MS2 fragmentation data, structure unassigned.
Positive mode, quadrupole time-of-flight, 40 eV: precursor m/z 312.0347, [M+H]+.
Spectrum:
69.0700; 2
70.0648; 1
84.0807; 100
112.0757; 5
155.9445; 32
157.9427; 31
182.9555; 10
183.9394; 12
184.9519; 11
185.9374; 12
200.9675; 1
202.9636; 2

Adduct [M+H]+ -> M = 312.0347 - 1.0073 = 311.0274 Da
The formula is C12H14BrN3O2 (+1.6 ppm, RDBE 7).
MS2 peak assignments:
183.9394 C6H3BrNO+, loss of C6H12N2O
182.9555 C6H4BrN2+, loss of C6H11NO2
155.9445 C5H3BrN+, loss of C7H12N2O2
112.0757 C6H10NO+, loss of C6H5BrN2O
84.0807 C5H10N+, loss of C7H5BrN2O2
Substructures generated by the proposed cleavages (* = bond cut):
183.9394 *C(=O)c1ncccc1Br
155.9445 *c1ncccc1Br
112.0757 *C1CCCCNC1=O
The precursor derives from 3-bromo-N-(2-oxoazepan-3-yl)pyridine-2-carboxamide (C12H14BrN3O2), SMILES O=C(NC1CCCCNC1=O)c1ncccc1Br.
